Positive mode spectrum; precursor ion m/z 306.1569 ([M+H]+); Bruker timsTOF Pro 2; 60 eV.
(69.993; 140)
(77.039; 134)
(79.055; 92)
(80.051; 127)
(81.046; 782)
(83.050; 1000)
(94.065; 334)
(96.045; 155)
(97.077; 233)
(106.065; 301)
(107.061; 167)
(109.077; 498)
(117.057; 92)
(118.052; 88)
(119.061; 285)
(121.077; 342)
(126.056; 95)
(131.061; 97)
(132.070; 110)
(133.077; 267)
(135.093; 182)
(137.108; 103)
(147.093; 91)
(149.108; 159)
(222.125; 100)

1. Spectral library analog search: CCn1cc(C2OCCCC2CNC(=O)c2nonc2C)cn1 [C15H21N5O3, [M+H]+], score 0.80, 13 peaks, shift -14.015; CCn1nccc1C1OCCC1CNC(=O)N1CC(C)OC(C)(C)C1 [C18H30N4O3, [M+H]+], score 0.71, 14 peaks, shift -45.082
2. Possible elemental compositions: C14H19N5O3 (+2.7 ppm), C13H24ClN3O3 (-3.3 ppm), C9H17F2N9O (-9.1 ppm); 19 CHNOPSFCl formulas within 10 ppm
3. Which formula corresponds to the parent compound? C14H19N5O3
4. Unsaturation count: 8
5. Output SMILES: CCn1cc(C2OCCC2CNC(=O)c2nonc2C)cn1
